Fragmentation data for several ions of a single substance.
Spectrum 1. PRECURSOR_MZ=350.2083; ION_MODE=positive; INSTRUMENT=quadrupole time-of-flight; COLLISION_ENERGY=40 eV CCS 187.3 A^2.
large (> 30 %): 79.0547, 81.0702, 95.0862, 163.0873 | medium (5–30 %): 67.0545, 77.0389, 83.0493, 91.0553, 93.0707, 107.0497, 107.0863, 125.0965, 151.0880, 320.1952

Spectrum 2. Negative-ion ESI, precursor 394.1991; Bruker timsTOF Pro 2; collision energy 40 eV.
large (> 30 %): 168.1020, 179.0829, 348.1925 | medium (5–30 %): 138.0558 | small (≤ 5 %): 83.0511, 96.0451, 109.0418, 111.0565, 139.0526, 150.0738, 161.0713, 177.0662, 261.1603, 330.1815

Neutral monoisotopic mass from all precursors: 349.2010 from 350.2083 as [M+H]+, 349.2009 from 394.1991 as [M+HCOO]-.
formula: C18H27N3O4
fragments: from the [M+H]+ precursor, 163.0873 C9H11N2O+, 107.0497 C7H7O+, 95.0862 C7H11+, 81.0702 C6H9+, 79.0547 C6H7+
smiles: Cc1noc(C2CC(O)C(CNC(=O)C3(C4CC4)CCOCC3)C2)n1
